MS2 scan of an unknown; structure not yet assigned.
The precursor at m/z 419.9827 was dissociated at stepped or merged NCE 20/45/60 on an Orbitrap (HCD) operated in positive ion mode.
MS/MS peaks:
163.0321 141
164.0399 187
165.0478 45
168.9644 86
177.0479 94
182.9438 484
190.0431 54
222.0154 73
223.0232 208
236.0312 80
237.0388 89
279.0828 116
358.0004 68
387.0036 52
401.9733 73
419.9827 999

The [M+H]+ assignment implies a neutral mass of 419.9827 - 1.0073 = 418.9754 Da.
Allowing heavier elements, C17H14BrN3OS2 fits at -1.8 ppm (RDBE 12).
Which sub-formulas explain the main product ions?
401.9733 C17H13BrN3S2+, loss of water (H2O)
236.0312 C10H10N3S2+, loss of C7H5BrO
222.0154 C9H8N3S2+, loss of C8H7BrO
190.0431 C9H8N3S+, loss of C8H7BrOS
182.9438 C7H4BrO+, loss of C10H11N3S2
177.0479 C9H9N2S+, loss of C8H6BrNOS
168.9644 C7H6Br+, loss of C10H9N3OS2
What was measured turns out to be Nc1nc(SCC(=O)c2ccc(Br)cc2)nc2sc3c(c12)CCC3, i.e. C17H14BrN3OS2.
